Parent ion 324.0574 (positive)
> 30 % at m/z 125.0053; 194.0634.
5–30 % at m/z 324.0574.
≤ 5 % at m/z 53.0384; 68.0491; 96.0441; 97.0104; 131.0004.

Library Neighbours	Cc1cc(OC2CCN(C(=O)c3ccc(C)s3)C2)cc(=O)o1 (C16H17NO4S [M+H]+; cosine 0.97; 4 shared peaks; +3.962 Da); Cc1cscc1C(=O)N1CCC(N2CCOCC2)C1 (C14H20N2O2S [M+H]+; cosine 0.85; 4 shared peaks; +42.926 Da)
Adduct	[M+H]+
Candidate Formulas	C8H13ClF3N3O5 (+1.7 ppm), C14H14ClN3O2S (+1.9 ppm), C8H9F3N7O2P (-1.9 ppm), C11H18Cl2F3NS (+3.8 ppm), C13H19Cl2NO2S (-3.8 ppm); 45 CHNOPSFCl formulas within 5 ppm
Formula	C14H14ClN3O2S
Fragments	194.0634 C10H12NOS+; 131.0004 C4H4ClN2O+; 125.0053 C6H5OS+; 96.0441 C5H6NO+
Smiles	C1C(Oc2ncc(Cl)cn2)CCN1C(=O)c1cc(C)cs1
Instrument	Orbitrap ID-X
Collision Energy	stepped or merged NCE 20/30/60
